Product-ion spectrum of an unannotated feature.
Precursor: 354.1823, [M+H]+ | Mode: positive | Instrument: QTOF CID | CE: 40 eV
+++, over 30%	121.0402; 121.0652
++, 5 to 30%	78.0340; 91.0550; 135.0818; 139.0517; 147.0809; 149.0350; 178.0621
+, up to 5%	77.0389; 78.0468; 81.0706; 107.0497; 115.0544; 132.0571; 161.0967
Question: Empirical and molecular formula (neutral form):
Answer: C20H23N3O3
Question: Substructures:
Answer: amide; methoxy; benzene ring; pyridine
Question: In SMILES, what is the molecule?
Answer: n1cc(C(N)=O)ccc1C(=O)N1CCCCCC1c1ccc(OC)cc1
